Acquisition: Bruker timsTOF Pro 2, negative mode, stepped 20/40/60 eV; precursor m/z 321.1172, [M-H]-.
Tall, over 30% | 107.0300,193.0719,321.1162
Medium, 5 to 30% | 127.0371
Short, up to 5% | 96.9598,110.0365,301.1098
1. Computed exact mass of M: 322.1241
2. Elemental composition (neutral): C15H16F2N4O2
3. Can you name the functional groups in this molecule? amide; benzene ring; aryl fluoride
4. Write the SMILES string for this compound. Cc1n[nH]c(C2OCCC2NC(=O)c2cc(C)c(F)cc2F)n1
